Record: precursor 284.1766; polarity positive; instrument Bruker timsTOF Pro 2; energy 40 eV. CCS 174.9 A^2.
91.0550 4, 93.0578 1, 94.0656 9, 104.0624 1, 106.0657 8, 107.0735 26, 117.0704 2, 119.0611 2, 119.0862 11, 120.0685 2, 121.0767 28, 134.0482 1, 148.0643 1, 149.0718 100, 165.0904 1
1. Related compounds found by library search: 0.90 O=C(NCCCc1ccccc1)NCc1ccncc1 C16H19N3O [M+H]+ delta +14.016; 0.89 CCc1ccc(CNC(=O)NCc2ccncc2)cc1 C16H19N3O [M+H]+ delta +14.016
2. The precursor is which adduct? [M+H]+
3. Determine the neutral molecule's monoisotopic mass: 283.1685
4. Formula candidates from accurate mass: C9H23ClFN7 (+2.0 ppm), C17H21N3O (+3.0 ppm), C7H22FN9S (-3.4 ppm), C7H19F2N9O (+4.5 ppm), C12H21F4N3 (+7.6 ppm); 14 CHNOPSFCl formulas within 10 ppm
5. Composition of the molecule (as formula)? C17H21N3O
6. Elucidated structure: CCc1ccc(CNC(=O)NCc2ccncc2C)cc1
